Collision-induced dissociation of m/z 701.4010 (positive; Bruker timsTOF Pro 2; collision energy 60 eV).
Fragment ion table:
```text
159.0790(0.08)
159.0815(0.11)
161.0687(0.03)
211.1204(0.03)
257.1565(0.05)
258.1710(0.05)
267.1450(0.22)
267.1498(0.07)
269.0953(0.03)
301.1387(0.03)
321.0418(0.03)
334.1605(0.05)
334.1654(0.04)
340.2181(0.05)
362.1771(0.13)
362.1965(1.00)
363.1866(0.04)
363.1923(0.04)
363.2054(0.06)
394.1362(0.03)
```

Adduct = [2M+Na]+
Formula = C19H25N5O
Smiles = Cc1nc(CN2CCN(C(=O)c3ccc(C4CCC4)cc3)CC2)n[nH]1
